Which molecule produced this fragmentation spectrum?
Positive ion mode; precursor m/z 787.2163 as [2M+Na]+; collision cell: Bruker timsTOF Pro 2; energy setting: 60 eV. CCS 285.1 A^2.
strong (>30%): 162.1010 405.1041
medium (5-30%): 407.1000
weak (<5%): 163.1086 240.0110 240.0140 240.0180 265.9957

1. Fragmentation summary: 162.1010 C7H13N3Na+
2. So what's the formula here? C16H22N4O3S2
3. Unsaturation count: 8
4. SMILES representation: Cc1cc(NC(=O)NC2CC(C)S(=O)(=O)c3sccc32)nn1C(C)C
